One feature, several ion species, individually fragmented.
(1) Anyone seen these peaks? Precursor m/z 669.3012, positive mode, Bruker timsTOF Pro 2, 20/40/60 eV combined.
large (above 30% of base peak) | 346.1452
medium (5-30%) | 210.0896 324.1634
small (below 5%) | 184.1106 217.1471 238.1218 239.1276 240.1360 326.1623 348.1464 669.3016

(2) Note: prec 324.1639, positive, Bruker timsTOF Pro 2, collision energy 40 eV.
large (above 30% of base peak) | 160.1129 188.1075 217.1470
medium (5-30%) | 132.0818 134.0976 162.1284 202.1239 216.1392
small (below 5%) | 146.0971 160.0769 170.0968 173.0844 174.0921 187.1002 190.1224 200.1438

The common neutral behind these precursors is 323.1560 from 669.3012 as [2M+Na]+; 323.1566 from 324.1639 as [M+H]+.
Q: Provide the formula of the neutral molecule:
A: C17H25NO3S
Q: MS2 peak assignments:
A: from the [M+H]+ precursor, 217.1470 C14H19NO+, 216.1392 C14H18NO+, 188.1075 C12H14NO+, 162.1284 C11H16N+, 160.1129 C11H14N+
Q: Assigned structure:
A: CCc1cccc2c1N(C(=O)C(C)S(=O)(=O)C(C)C)CCC2
